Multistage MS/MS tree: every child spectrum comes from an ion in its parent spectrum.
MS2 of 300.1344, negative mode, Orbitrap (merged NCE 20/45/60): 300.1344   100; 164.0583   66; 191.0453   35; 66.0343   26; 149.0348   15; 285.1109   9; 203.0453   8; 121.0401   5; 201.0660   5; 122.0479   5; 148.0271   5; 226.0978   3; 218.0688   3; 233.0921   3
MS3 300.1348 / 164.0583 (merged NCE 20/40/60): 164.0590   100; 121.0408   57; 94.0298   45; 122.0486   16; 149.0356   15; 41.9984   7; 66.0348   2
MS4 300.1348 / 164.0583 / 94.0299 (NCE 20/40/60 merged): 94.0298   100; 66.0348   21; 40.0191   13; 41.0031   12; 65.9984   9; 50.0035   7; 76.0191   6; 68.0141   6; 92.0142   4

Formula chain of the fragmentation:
C16H18N3O3-, minus C8H10NO gives C8H8N2O2-
ADDUCT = [M-H]-
FORMULA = C16H19N3O3
SMILES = O(C)c1ccc(NC(C)=O)cc1NC(=O)CCn1cccc1
